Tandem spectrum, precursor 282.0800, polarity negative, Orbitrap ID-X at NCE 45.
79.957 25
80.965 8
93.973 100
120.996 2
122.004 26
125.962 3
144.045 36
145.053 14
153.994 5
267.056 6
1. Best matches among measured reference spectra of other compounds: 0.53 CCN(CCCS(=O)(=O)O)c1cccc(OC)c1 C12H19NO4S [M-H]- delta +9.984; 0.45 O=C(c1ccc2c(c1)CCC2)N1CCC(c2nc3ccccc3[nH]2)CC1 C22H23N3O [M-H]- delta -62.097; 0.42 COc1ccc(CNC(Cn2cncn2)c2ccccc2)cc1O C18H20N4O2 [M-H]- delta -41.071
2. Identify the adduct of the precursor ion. [M]-
3. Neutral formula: C13H16NO4S+
4. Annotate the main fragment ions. 144.045 C9H6NO-, 122.004 C3H6O3S-, 93.973 CH2O3S-
5. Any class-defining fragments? 79.957 = SO3 radical anion
6. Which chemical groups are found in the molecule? methoxy; sulfonic acid; benzene ring; pyridine
7. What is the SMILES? COc1ccc2c(ccc[n+]2CCCS(=O)(=O)O)c1
